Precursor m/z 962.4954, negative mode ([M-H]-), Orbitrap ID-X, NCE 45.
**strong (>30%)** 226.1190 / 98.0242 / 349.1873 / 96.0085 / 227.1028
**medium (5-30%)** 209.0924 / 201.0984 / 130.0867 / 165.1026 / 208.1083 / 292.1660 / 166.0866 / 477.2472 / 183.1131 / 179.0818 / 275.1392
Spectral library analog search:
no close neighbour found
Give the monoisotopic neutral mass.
963.5025
Suggest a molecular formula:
C43H69N11O14
Fragment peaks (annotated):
477.2472 C22H33N6O6-, 292.1660 C15H22N3O3-, 227.1028 C10H15N2O4-, 226.1190 C10H16N3O3-, 209.0924 C10H13N2O3-, 208.1083 C10H14N3O2-, 166.0866 C9H12NO2-, 130.0867 C6H12NO2-
Assigned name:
Carcinoembryonic Antigen CEA
Any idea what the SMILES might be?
CC(C)CC(NC(=O)C(CC(N)=O)NC(=O)C(CC(C)C)NC(=O)C(CC(N)=O)NC(=O)C(C)NC(=O)CNC(=O)C(CO)NC(=O)C(CC(C)C)NC(=O)C(N)Cc1ccc(O)cc1)C(=O)O
